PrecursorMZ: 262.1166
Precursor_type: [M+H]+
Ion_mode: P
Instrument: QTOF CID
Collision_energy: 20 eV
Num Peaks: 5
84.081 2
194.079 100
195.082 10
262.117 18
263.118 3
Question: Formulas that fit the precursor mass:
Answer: C11H14F3N3O (+1.6 ppm), C9H11N9O (+2.6 ppm), C8H16ClN7O (-4.5 ppm); 14 CHNOPSFCl formulas within 10 ppm
Question: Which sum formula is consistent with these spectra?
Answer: C11H14F3N3O
Question: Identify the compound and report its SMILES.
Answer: O=C(CC(F)(F)F)N1CCCC1Cn1cccn1
